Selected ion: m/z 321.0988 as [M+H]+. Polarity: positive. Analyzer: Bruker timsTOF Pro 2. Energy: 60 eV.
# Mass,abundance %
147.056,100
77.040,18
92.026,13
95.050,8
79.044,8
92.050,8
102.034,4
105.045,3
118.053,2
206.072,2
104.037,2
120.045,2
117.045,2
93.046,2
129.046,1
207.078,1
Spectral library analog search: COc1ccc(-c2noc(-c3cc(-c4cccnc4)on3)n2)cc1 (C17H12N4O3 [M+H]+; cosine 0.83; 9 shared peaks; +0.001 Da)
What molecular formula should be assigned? C17H12N4O3
Key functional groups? methoxy, benzene ring, pyridine
Proposed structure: COc1ccc(-c2noc(-c3cc(-c4ccncc4)on3)n2)cc1
